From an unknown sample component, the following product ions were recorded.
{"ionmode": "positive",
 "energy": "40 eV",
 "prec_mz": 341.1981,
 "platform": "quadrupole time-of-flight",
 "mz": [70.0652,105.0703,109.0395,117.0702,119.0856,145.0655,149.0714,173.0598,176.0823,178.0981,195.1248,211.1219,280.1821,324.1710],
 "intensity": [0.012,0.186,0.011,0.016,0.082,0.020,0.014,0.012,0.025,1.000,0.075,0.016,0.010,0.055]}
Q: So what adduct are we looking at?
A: [M+H]+
Q: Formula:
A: C19H24N4O2
Q: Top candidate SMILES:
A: Cc1ccc(CCC(=O)N2CCCC(c3cc(C(N)=O)[nH]n3)C2)cc1
Q: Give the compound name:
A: 3-{1-[3-(4-methylphenyl)propanoyl]piperidin-3-yl}-1H-pyrazole-5-carboxamide
